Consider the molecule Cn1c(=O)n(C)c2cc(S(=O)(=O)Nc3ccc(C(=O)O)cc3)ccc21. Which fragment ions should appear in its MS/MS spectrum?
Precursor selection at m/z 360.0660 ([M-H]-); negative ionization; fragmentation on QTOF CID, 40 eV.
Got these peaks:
M/Z,Relative,Annotation
91.0418,81,
92.0498,440,C6H6N-
135.0321,97,
136.0402,160,C7H6NO2-
156.0118,26,C6H6NO2S-
162.0437,49,
222.0669,48,
225.0334,41,C9H9N2O3S-
236.0834,76,
237.0906,746,
252.1146,45,
272.0494,78,C13H10N3O2S-
281.0810,81,
300.0443,36,C14H10N3O3S-
301.0512,82,
316.0762,1000,C15H14N3O3S-
360.0660,328,C16H14N3O5S-
